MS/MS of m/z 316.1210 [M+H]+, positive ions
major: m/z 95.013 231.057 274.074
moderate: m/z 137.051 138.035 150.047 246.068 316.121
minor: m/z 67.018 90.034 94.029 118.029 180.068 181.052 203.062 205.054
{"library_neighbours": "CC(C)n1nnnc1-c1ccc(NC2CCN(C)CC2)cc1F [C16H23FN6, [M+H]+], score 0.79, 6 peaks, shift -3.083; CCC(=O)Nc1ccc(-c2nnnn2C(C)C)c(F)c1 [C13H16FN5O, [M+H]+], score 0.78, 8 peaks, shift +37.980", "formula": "C15H14FN5O2", "fragments": "274.074 C12H9FN5O2+; 138.035 C7H5FNO+; 95.013 C5H3O2+", "rdbe": "11", "smiles": "CC(C)n1nnnc1-c1ccc(NC(=O)c2ccoc2)cc1F", "instrument": "Bruker timsTOF Pro 2", "collision_energy": "stepped 20/40/60 eV", "ccs": "175.1"}
